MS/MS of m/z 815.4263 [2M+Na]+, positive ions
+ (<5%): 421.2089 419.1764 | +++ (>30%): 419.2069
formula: C22H28N4O3
precursor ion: C44H56N8NaO6+
instrument: Bruker timsTOF Pro 2
collision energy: 40 eV
ccs: 286.3
